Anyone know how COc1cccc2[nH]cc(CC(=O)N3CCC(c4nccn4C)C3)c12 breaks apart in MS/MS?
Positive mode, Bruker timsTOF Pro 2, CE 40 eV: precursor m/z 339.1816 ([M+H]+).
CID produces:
83.061 0.065 [C4H7N2+]; 95.061 0.094 [C5H7N2+]; 109.077 0.035 [C6H9N2+]; 117.058 0.035 [C8H7N+]; 121.077 0.048 [C7H9N2+]; 123.093 0.363 [C7H11N2+]; 130.066 0.295 [C9H8N+]; 132.082 0.127 [C9H10N+]; 152.119 0.964 [C8H14N3+]; 160.077 1.000 [C10H10NO+]; 173.048 0.048; 188.072 0.545 [C11H10NO2+]
